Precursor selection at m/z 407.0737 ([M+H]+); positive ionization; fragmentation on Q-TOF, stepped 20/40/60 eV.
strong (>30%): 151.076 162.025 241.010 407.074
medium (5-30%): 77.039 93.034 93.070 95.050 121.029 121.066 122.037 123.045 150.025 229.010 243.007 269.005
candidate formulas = C18H18N2O5S2 (+1.7 ppm), C18H21ClF2O2S2 (+6.1 ppm), C9H19ClF4N4O5S (-9.0 ppm), C21H18ClF2O2P (-9.1 ppm); 258 CHNOPSFCl formulas within 10 ppm
formula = C18H18N2O5S2
precursor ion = C18H19N2O5S2+
fragments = 241.010 C9H9N2O2S2+, 162.025 C8H6N2S+, 151.076 C9H11O2+
diagnostic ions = 77.039 = phenyl
smiles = CCOc1ccccc1OCC(=O)Nc1nc2ccc(S(C)(=O)=O)cc2s1
